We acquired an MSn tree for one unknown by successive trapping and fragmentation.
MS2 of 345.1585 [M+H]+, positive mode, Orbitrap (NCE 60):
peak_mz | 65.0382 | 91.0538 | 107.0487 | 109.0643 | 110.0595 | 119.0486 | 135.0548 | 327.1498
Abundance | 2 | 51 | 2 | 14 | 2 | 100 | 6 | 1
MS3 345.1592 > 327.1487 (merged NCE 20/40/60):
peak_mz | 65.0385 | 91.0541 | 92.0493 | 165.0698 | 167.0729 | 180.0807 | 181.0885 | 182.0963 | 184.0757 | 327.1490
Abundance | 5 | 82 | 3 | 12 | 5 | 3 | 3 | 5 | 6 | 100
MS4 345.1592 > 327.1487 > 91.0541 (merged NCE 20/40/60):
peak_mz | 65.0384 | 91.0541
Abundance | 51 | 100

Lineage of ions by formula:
C22H21N2O2+ -(H2O)-> C22H19N2O+ -(C15H12N2O)-> C7H7+
Question: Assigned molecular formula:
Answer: C22H20N2O2
Question: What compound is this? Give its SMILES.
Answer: Cc1ccccc1C(=O)Nc1cccc(NC(=O)Cc2ccccc2)c1
